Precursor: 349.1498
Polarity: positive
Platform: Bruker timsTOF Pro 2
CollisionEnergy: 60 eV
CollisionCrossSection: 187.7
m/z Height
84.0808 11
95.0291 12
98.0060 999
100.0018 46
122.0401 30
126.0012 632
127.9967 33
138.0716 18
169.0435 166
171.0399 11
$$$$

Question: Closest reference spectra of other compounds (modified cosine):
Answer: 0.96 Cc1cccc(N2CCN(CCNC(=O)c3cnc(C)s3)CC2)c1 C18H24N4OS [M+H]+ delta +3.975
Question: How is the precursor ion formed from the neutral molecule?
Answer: [M+H]+
Question: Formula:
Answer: C17H21FN4OS
Question: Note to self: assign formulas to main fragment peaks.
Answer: 169.0435 C7H9N2OS+, 126.0012 C5H4NOS+, 122.0401 C7H5FN+, 98.0060 C4H4NS+
Question: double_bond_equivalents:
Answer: 9
Question: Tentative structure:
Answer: Cc1ncc(C(=O)NCCN2CCN(c3ccc(F)cc3)CC2)s1
Question: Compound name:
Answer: N-{2-[4-(4-fluorophenyl)piperazin-1-yl]ethyl}-2-methyl-1,3-thiazole-5-carboxamide
